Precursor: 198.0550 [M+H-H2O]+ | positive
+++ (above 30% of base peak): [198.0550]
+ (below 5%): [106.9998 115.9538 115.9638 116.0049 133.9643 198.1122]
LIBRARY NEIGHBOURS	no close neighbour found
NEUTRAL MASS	215.0582
CANDIDATE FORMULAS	C12H9NO3 (+0.2 ppm), C5H15ClN3O2P (-3.5 ppm), C7H10ClN5O (+4.2 ppm), C6H15Cl2N3O (-4.3 ppm); 6 CHNOPSFCl formulas within 5 ppm
FORMULA	C12H9NO3
SMILES	O=C(O)c1ncccc1Oc1ccccc1
INSTRUMENT	Orbitrap ID-X
COLLISION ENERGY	20% (normalized)
